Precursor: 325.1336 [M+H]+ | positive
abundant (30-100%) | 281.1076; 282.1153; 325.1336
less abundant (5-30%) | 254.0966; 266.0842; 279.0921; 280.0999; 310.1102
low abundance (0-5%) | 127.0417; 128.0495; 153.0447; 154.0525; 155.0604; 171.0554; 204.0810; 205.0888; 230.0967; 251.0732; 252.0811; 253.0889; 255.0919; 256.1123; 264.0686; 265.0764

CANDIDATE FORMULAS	C22H16N2O (+0.2 ppm), C14H20N4O3S (+2.2 ppm), C12H22F5O2P (-4.4 ppm); 26 CHNOPSFCl formulas within 5 ppm
FORMULA	C22H16N2O
FRAGMENTS	310.1102 C21H14N2O+; 282.1153 C20H14N2+; 281.1076 C20H13N2+; 280.0999 C20H12N2+; 279.0921 C20H11N2+
SMILES	COc1ccc2[nH]c3c(-c4cccc5ccccc45)nccc3c2c1
INSTRUMENT	Orbitrap ID-X, MSn scans merged into one pseudo-MS2
COLLISION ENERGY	stepped or merged NCE 20/40/60
